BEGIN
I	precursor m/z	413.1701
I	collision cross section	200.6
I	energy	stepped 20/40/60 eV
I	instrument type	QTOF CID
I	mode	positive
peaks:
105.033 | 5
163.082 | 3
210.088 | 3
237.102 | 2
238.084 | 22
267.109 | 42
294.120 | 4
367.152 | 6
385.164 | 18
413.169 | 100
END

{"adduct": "[M+Na]+", "neutral_mass": "390.1804", "candidate_formulas": "C21H22N6O2 (+1.2 ppm), C16H25F3N6S (-1.2 ppm), C15H32FO8P (-2.6 ppm), C15H32F2N2O3S2 (-3.5 ppm), C15H33Cl2FN4S (+5.6 ppm); 102 CHNOPSFCl formulas within 10 ppm", "formula": "C21H22N6O2", "fragments": "267.109 C14H16N2NaO2+, 238.084 C13H13NNaO2+, 210.088 C12H13NNaO+, 105.033 C7H5O+", "diagnostic_ions": "105.033 = benzoyl", "groups": "amide, benzene ring, piperidine", "smiles": "O=C(NCc1nnnn1-c1ccccc1)C1CCCCN1C(=O)c1ccccc1"}
